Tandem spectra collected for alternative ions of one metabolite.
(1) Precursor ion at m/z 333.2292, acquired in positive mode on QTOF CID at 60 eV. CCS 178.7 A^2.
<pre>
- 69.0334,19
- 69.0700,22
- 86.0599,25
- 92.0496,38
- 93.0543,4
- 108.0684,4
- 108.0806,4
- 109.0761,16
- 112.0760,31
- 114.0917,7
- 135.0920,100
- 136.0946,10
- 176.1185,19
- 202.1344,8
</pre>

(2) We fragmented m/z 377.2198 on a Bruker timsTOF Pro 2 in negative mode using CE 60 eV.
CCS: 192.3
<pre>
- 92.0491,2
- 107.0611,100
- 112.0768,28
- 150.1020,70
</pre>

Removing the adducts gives 332.2219 from 333.2292 as [M+H]+, 332.2216 from 377.2198 as [M+HCOO]-.
Chemical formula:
C18H28N4O2
Note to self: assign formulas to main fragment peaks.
from the [M+H]+ precursor, 135.0920 C8H11N2+; 112.0760 C6H10NO+; 92.0496 C6H6N+; 86.0599 C4H8NO+; 69.0700 C5H9+
Canonical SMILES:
C1CCCC1C(=O)NC(C)CC(=O)NCCNc1cccc(C)n1
Any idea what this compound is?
3-(cyclopentylformamido)-N-{2-[(6-methylpyridin-2-yl)amino]ethyl}butanamide
